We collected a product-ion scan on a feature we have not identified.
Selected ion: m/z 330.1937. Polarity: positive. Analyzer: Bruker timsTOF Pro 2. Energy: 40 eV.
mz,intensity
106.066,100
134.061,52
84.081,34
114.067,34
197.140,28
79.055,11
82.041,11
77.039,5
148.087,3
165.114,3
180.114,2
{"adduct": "[M+H]+", "formula": "C17H23N5O2", "smiles": "C1(c2[nH]ccc2C(=O)N2CCCCC2c2nc(COC)n[nH]2)CC1"}
